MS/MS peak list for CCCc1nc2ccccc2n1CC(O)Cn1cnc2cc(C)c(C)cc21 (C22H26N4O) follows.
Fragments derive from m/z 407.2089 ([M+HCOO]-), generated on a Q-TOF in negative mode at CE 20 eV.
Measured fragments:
strong (>30%): 145.077 [C9H9N2-] 159.093 [C10H11N2-] 187.089 [C11H11N2O-] 361.203 [C22H25N4O-] 407.209
medium (5-30%): 201.102 [C12H13N2O-]
